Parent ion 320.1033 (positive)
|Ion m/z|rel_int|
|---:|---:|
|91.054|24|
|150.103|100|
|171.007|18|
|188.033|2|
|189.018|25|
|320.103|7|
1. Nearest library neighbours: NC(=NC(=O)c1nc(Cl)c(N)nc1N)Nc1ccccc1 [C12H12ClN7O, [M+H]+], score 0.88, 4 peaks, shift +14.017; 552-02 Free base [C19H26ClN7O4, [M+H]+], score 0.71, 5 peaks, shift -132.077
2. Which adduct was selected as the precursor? [M+H]+
3. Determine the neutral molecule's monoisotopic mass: 319.0948
4. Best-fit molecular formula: C13H14ClN7O
5. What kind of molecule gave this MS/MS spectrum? Pyrazines
6. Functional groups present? amide; guanidine; benzene ring; aryl chloride
7. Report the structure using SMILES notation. NC(=NCc1ccccc1)NC(=O)c1nc(Cl)c(N)nc1N
8. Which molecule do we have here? Benzamil
9. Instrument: Orbitrap ID-X
10. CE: 30% (normalized)
